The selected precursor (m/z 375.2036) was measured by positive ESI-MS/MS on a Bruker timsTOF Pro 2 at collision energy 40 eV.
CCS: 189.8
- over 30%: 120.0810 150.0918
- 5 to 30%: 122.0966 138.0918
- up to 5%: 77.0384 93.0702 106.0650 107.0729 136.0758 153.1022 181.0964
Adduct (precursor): [M+H]+. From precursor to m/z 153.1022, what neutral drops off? C11H14N2O3. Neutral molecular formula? C19H26N4O4. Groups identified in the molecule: amide; imide; methoxy; urea; pyridine. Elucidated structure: COc1nc(C)cc(C)c1CNC(=O)CN1C(=O)NC2(CCCCC2)C1=O. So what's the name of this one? 2-{2,4-dioxo-1,3-diazaspiro[4.5]decan-3-yl}-N-[(2-methoxy-4,6-dimethylpyridin-3-yl)methyl]acetamide.
